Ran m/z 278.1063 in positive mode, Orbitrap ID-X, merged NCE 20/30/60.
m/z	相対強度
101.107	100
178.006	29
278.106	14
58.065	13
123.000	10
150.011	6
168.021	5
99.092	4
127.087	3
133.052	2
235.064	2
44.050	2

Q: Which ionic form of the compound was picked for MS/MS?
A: [M+H]+
Q: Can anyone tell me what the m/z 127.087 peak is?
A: C6H11N2O+
Q: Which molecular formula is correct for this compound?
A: C14H16ClN3O
Q: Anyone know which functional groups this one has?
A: amide; tertiary amine; benzene ring; indole; piperazine; aryl chloride
Q: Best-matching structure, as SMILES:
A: CN1CCN(C(=O)c2cc3cc(Cl)ccc3[nH]2)CC1
